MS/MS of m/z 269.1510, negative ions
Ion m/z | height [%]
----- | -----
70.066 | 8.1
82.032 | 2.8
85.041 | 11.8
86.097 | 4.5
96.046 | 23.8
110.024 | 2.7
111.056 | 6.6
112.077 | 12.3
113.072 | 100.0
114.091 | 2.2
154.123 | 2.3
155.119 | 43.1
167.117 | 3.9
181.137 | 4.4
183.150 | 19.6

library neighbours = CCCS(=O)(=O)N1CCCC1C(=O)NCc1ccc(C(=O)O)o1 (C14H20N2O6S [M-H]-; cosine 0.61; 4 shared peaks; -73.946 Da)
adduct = [M-H]-
formula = C13H22N2O4
groups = carboxylic acid; amide; pyrrolidine
smiles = CC(=O)N1CCCC1C(=O)NC(C)(C)CCC(=O)O
instrument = Bruker timsTOF Pro 2
collision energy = 60 eV
ccs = 165.5
